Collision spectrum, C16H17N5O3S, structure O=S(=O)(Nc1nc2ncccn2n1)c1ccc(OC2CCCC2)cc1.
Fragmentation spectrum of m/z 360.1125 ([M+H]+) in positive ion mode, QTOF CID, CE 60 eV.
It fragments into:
| m/z | rel. int. |
|---|---|
| 93.0337 | 24 |
| 95.0480 | 12 |
| 133.0401 | 17 |
| 134.0465 | 10 |
| 135.0545 | 100 |
| 136.0620 | 37 |
| 185.0587 | 36 |
| 226.0725 | 15 |
